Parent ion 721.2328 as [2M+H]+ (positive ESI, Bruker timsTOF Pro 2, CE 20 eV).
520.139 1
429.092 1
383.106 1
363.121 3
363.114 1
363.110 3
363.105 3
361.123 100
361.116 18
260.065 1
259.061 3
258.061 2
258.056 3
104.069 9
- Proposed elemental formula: C18H20N2O4S
- Tentative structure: CC(CC(=O)O)NC(=O)C(Cc1ccccc1)NC(=O)c1cccs1
